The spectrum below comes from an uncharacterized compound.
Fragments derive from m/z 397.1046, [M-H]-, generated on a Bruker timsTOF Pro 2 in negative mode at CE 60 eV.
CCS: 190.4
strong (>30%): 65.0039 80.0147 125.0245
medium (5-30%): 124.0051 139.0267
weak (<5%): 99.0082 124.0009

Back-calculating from [M-H]-, 397.1046 + 1.0073 yields a neutral mass of 398.1119 Da.
186 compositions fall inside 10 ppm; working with C15H21F3N2O5S (-1.1 ppm; RDBE 5).
Candidate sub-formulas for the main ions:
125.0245 C6H5O3-, loss of C9H15F3N2O2S
65.0039 C4HO-, loss of C11H19F3N2O4S
Substructures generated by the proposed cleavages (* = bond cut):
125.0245 *c1cc(C(=O)OC)co1
65.0039 *c1coc(*)c1
The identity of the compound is COC(=O)c1coc(S(=O)(=O)NC(C)C2CCN(CC(F)(F)F)CC2)c1, formula C15H21F3N2O5S.
